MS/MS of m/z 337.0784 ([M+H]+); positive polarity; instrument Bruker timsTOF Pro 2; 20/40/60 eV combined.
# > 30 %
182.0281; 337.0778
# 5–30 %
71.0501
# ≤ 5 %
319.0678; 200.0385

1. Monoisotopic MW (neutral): 336.0699
2. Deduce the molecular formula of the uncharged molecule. C16H17ClN2O2S
3. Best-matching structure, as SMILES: Cc1cc(Cl)cc(C)c1NC(=O)c1csc(C2CCCO2)n1
